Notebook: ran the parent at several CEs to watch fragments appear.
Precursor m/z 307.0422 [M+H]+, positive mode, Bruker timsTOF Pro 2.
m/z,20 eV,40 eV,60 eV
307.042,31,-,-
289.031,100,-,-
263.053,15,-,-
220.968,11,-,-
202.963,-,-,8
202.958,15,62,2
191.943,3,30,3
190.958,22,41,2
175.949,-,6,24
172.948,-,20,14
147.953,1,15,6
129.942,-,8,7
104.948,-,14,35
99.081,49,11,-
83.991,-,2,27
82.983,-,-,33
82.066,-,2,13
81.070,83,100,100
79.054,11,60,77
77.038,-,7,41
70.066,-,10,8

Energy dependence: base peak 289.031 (C10H13N2O4S2+) at low CE -> 81.070 (C6H9+) at high CE.
1. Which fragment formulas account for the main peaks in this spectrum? 289.031 C10H13N2O4S2+; 263.053 C9H15N2O3S2+; 220.968 C5H5N2O4S2+; 202.958 C5H3N2O3S2+; 191.943 C4H2NO4S2+; 190.958 C4H3N2O3S2+; 175.949 C4H2NO3S2+; 172.948 C4HN2O2S2+
2. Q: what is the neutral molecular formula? C10H14N2O5S2
3. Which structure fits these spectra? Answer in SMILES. O=C(O)c1nscc1S(=O)(=O)NCC1CCCOC1
